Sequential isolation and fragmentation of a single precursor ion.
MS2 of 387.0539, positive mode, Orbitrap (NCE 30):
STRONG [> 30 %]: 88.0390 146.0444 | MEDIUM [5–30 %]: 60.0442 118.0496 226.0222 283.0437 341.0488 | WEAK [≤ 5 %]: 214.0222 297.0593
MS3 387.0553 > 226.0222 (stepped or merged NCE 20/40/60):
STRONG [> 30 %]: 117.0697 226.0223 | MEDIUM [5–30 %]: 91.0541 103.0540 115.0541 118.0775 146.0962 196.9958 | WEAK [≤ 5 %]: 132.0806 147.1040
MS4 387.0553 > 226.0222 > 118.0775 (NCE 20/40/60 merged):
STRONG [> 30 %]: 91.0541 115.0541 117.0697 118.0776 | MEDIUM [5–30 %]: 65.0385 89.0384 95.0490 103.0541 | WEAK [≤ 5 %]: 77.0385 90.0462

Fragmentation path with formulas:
C15H20BrN2O5+ -(C5H7NO5)-> C10H13BrN+ -(CH3BrN)-> C9H10+
Question: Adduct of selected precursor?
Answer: [M+H]+
Question: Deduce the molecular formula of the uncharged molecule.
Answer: C15H19BrN2O5
Question: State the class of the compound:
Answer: Organic acids and derivatives > Carboxylic acids and derivatives > Amino acids, peptides, and analogues
Question: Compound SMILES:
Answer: C(=O)(O)CN(CC(=O)O)CC(=O)Nc1c(C)cc(C)c(Br)c1C
Question: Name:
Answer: Mebrofenin
